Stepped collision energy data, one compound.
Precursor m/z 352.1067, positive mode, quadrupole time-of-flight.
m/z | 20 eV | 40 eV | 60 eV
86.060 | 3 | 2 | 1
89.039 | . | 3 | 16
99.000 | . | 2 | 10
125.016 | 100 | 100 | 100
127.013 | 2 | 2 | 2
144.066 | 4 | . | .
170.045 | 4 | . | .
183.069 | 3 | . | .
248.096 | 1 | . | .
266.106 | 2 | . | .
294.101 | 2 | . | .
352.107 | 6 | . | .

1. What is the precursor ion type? [M+H]+
2. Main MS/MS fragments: 125.016 C7H6Cl+; 89.039 C7H5+
3. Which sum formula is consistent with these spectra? C16H18ClN3O4
4. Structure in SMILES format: Cc1noc(C2CC(O)CN2C(=O)COCc2ccccc2Cl)n1
5. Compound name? 2-[(2-chlorophenyl)methoxy]-1-[(2R,4S)-4-hydroxy-2-(3-methyl-1,2,4-oxadiazol-5-yl)pyrrolidin-1-yl]ethan-1-one
